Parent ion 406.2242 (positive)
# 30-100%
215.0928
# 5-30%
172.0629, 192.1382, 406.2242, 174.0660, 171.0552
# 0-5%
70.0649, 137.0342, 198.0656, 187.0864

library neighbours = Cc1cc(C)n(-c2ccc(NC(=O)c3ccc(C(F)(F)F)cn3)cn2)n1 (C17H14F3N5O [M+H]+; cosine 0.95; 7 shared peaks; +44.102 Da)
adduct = [M+H]+
formula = C23H27N5O2
fragments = 215.0928 C11H11N4O+; 192.1382 C12H18NO+; 174.0660 C9H8N3O+; 171.0552 C10H7N2O+; 70.0649 C4H8N+
groups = methoxy; urea; benzene ring; pyridine; pyrrolidine; pyrazole
smiles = n1(-c2ccc(NC(=O)N3CCCC3Cc3cccc(OC)c3)cn2)nc(C)cc1C
instrument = Orbitrap ID-X
collision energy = NCE 20/30/60 merged
